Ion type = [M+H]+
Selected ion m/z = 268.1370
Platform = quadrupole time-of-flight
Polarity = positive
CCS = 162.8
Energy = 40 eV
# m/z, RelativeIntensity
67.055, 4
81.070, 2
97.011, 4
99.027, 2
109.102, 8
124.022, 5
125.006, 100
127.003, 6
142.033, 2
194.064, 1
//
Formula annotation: C14H21NO2S. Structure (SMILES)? Cc1ccc(C(=O)NC2CC(C)(C)OC2(C)C)s1.
